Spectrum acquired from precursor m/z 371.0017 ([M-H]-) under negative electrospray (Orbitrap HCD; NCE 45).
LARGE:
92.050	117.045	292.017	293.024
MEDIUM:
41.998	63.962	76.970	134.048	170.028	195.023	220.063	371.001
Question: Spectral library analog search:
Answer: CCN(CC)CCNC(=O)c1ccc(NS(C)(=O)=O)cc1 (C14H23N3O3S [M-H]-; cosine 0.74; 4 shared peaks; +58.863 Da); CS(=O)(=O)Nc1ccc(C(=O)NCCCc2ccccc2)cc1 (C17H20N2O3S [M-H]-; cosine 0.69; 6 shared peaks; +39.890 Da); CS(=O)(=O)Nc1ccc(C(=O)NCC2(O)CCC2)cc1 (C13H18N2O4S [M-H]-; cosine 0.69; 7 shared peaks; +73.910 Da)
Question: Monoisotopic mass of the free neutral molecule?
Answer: 372.0102
Question: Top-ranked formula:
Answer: C15H14Cl2N2O3S
Question: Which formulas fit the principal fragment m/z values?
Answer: 293.024 C14H11Cl2N2O-; 292.017 C14H10Cl2N2O-; 195.023 C8H7N2O2S-; 170.028 C7H8NO2S-; 134.048 C7H6N2O-; 117.045 C7H5N2-; 92.050 C6H6N-; 76.970 CHO2S-
Question: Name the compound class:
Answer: Benzene and substituted derivatives / Benzoic acids and derivatives
Question: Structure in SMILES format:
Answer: CS(=O)(=O)Nc1ccc(C(=O)NCc2ccc(Cl)cc2Cl)cc1
